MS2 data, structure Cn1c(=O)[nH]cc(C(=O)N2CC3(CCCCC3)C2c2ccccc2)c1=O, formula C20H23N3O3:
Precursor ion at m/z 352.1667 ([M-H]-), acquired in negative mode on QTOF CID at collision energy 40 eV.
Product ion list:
124.028 105
150.031 54
152.023 91
180.042 180
256.073 999
352.168 464
Ion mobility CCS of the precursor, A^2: 192.1
